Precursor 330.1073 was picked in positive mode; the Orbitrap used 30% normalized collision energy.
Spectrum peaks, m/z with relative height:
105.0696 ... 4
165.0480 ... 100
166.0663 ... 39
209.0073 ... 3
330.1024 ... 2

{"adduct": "[M+H]+", "formula": "C17H16FN3OS", "groups": "amide; nitrile; thioether; benzene ring; pyridine; aryl fluoride", "smiles": "Cc1cc(C)c(C#N)c(SCCC(=O)Nc2ccc(F)cc2)n1"}
